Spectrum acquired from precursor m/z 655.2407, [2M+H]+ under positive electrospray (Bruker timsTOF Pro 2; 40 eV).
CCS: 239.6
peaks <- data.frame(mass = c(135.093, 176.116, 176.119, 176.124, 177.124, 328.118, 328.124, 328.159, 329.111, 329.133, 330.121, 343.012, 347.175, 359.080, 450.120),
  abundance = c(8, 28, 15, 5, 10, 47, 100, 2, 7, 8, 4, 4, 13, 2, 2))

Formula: C16H17N5OS
Any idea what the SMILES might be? c1cc(-c2noc(CN3CCc4c(ncn4C4CC4)C3)n2)cs1
